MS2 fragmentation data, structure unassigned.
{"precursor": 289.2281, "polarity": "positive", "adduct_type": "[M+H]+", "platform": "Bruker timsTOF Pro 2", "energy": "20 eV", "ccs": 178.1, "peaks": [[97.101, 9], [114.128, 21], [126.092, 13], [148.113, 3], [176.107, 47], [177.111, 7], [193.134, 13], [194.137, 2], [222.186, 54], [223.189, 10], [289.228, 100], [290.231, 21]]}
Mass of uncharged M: 288.2202
What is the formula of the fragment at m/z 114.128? C7H16N+
Neutral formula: C18H28N2O
Predicted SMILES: CC1CCCCC1NC(=O)C1CCC(n2cccc2)CC1
Compound: N-(2-methylcyclohexyl)-4-(1H-pyrrol-1-yl)cyclohexane-1-carboxamide
